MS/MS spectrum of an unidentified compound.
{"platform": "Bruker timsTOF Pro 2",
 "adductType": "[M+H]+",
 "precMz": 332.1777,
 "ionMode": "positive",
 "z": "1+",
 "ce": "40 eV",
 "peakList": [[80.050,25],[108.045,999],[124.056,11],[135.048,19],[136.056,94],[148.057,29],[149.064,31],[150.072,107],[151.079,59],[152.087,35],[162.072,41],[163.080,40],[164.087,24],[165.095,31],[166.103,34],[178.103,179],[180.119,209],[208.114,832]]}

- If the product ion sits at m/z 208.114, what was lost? C6H8N2O
- What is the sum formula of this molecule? C18H22FN3O2
- Connectivity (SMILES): Cc1[nH]ccc1C(=O)NC(C)c1cc(F)ccc1N1CCOCC1
- Name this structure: N-{1-[5-fluoro-2-(morpholin-4-yl)phenyl]ethyl}-2-methyl-1H-pyrrole-3-carboxamide
